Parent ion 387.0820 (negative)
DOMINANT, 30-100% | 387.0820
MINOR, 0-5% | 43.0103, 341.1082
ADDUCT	[M-H]-
CANDIDATE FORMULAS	C19H17FN2O4S (-0.1 ppm), C14H20F3O7P (-1.5 ppm), C20H18F2N2S2 (+3.4 ppm); 99 CHNOPSFCl formulas within 5 ppm
FORMULA	C19H17FN2O4S
SMILES	N(C)(Cc1ccco1)C(=O)c1cccc(S(=O)(=O)Nc2ccccc2F)c1
INSTRUMENT	Orbitrap ID-X
COLLISION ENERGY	NCE 20
